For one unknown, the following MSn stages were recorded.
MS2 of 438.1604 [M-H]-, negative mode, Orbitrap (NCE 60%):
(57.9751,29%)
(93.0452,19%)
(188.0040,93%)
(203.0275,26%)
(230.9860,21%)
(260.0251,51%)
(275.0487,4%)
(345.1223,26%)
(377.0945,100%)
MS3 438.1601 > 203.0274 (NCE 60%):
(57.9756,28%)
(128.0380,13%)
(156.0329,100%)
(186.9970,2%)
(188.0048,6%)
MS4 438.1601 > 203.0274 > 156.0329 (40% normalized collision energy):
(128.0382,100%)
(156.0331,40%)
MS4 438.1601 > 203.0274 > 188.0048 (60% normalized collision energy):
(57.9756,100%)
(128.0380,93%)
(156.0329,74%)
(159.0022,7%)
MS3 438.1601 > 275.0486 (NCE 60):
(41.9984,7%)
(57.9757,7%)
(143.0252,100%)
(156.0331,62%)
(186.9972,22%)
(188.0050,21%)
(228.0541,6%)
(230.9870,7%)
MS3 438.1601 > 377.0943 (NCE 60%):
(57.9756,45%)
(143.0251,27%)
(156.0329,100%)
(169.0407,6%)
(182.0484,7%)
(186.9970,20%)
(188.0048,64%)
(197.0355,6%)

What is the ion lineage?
C22H24N5O3S- -(C12H17N3O2)-> C10H7N2OS- -(CH3S)-> C9H4N2O-
C22H24N5O3S- -(C12H17N3O2)-> C10H7N2OS- -(CH3)-> C9H4N2OS-
C22H24N5O3S- -(C9H13N3)-> C13H11N2O3S-
Formula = C22H25N5O3S
Smiles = CCOC(=O)c1[nH]c2ccc(OC)cc2c1NC(=S)N1CCN(c2ccccn2)CC1
Name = ETHYL 5-METHOXY-3-{[4-(PYRIDIN-2-YL)PIPERAZINE-1-CARBOTHIOYL]AMINO}-1H-INDOLE-2-CARBOXYLATE
